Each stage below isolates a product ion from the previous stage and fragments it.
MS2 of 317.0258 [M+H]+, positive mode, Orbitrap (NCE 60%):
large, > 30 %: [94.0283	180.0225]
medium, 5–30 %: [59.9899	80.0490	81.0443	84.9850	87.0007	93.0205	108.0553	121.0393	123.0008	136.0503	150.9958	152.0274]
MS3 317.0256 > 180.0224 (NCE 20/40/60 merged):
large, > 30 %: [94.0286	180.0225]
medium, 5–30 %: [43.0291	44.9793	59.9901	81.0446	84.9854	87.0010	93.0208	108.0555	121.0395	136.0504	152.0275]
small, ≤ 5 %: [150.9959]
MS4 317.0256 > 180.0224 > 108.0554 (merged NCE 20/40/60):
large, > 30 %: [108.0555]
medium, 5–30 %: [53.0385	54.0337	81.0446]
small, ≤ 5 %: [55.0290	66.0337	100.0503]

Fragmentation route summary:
C14H10ClN4OS+ -(C7H4ClN)-> C7H6N3OS+ -(C2OS)-> C5H6N3+
What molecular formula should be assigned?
C14H9ClN4OS
What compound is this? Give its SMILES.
Clc1ccccc1C1=Nn2c(nnc2-c2ccco2)SC1
